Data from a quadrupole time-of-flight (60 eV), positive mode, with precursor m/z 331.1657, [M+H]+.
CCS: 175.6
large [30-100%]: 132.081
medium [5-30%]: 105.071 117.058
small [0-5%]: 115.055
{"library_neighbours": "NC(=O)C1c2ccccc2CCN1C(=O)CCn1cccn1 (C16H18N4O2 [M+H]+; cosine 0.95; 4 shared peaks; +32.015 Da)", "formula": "C18H22N2O4", "groups": "carboxylic acid, amide, benzene ring", "smiles": "CC(=O)N1CCc2ccccc2C1CC(=O)N(CC(=O)O)C1CC1"}
